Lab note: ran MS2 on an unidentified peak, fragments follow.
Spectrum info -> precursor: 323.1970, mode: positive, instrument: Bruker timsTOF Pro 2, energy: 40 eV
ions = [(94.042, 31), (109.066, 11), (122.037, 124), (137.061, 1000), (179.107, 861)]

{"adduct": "[M+H]+", "neutral_mass": "322.1893", "fragments": "179.107 C11H15O2+; 137.061 C8H9O2+; 122.037 C7H6O2+; 94.042 C6H6O+", "formula": "C17H26N2O4", "groups": "amide, methoxy, tertiary amine, benzene ring, morpholine", "smiles": "CCCOc1cc(CN2CCOC(C)C2C(N)=O)ccc1OC", "name": "(2R,3S)-4-[(4-methoxy-3-propoxyphenyl)methyl]-2-methylmorpholine-3-carboxamide"}
